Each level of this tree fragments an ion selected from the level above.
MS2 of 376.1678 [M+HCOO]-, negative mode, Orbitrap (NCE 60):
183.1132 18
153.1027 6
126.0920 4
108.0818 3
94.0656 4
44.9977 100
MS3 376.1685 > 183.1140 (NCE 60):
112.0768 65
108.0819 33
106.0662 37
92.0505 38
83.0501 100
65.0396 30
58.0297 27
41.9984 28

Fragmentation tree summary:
C16H24F2N3O5- -(C7H9F2NO3)-> C9H15N2O2-
FORMULA	C15H23F2N3O3
SMILES	CNC(=O)C12CCOCC1CN(C(=O)NC1CCC(F)(F)C1)C2
NAME	rac-(3aR,7aR)-N2-(3,3-difluorocyclopentyl)-N7a-methyl-octahydropyrano[3,4-c]pyrrole-2,7a-dicarboxamide
